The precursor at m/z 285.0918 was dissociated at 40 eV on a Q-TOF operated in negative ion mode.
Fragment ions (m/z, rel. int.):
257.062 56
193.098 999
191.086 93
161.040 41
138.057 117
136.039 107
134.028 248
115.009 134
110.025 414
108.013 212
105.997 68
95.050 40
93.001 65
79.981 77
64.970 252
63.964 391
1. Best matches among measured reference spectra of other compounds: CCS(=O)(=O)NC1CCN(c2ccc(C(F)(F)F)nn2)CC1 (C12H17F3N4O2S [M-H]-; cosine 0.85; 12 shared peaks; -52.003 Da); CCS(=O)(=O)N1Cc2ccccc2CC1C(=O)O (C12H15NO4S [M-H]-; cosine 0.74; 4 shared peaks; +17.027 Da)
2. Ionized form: [M-H]-
3. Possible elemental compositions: C12H18N2O4S (+1.2 ppm), C15H15ClN4 (+1.9 ppm), C9H16F2N2O6 (+5.0 ppm), C10H15FN6OS (-7.5 ppm), C8H18N2O9 (-7.5 ppm); 43 CHNOPSFCl formulas within 10 ppm
4. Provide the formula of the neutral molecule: C12H18N2O4S
5. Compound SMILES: CCS(=O)(=O)NC1CCN(C(=O)c2ccoc2)CC1
